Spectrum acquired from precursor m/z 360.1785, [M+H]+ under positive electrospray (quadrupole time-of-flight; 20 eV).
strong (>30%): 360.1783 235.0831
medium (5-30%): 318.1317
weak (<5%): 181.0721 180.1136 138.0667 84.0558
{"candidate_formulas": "C11H24F3N7OS (-0.8 ppm), C16H21N7O3 (+1.8 ppm), C15H25N3O7 (+5.5 ppm), C11H27F2N7S2 (-7.0 ppm); 56 CHNOPSFCl formulas within 10 ppm", "formula": "C16H21N7O3", "fragments": "318.1317 C13H16N7O3+, 235.0831 C10H11N4O3+, 138.0667 C6H8N3O+", "smiles": "CC(C)n1nccc1NC(=O)CCn1cnc2c1c(=O)n(C)c(=O)n2C"}
